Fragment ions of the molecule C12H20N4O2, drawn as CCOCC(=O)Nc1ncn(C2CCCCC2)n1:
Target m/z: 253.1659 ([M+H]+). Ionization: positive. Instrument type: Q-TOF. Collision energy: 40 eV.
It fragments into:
70.041 3
83.086 4
85.052 14
95.036 3
97.051 100
113.083 3
125.046 51
171.088 7
